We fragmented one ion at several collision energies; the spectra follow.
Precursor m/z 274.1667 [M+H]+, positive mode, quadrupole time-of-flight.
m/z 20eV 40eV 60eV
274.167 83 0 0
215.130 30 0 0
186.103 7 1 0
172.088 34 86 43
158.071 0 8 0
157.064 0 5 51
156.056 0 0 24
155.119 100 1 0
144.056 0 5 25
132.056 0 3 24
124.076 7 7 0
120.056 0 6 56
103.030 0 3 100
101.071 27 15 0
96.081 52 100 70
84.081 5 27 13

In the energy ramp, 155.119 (C8H15N2O+) starts as the base peak and 103.030 (C6H3N2+) ends as it.
FRAGMENTS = 215.130 C12H15N4+; 172.088 C10H10N3+; 156.056 C9H6N3+; 155.119 C8H15N2O+; 144.056 C8H6N3+; 132.056 C7H6N3+; 120.056 C6H6N3+; 103.030 C6H3N2+
FORMULA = C14H19N5O
SMILES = CNC(=O)CN1CCC(Nc2ccc(C#N)cn2)CC1
